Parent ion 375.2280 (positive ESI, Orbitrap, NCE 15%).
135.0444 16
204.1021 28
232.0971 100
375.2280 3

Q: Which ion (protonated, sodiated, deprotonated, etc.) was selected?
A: [M+H]+
Q: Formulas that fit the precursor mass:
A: C13H32ClFN6O3 (-0.3 ppm), C21H30N2O4 (+0.4 ppm), C19H32F2N2OS (+1.0 ppm), C18H31FN2O5 (-2.6 ppm), C22H31FN2S (+4.1 ppm); 23 CHNOPSFCl formulas within 5 ppm
Q: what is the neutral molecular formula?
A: C21H30N2O4
Q: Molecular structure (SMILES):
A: C1(C(C)C)OCCC1CNC(=O)C1CCCN1C(=O)c1ccc(OC)cc1
